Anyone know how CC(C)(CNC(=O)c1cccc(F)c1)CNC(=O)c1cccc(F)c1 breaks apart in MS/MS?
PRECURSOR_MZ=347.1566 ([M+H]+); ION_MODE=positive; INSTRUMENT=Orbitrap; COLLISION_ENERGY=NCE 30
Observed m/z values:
**Tall** 123.024 [C7H4FO+] 207.129 [C12H16FN2+] 208.113 [C12H15FNO+]
**Medium** 86.096 [C5H12N+] 152.050 [C8H7FNO+] 347.156 [C19H21F2N2O2+]
**Short** 140.050 [C7H7FNO+] 232.043
